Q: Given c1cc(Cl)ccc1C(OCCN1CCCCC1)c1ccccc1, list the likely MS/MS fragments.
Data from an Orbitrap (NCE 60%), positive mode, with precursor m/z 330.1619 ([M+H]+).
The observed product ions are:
strong (>30%): 165.070 166.078
medium (5-30%): 183.081 201.047
